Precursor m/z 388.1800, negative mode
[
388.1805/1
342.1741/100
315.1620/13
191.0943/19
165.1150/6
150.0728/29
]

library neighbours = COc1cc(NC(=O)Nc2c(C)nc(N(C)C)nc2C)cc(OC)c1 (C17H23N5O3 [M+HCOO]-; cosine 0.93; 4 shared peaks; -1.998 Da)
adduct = [M+HCOO]-
formula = C18H22FN5O
rdbe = 10
name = 1-{2-ethyl-5H,6H,7H,8H-[1,2,4]triazolo[1,5-a]pyridin-6-yl}-3-[(1R,2S)-2-(3-fluorophenyl)cyclopropyl]urea
smiles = CCc1nc2n(n1)CC(NC(=O)NC1CC1c1cccc(F)c1)CC2
instrument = Bruker timsTOF Pro 2
collision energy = 20 eV
ccs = 204.2
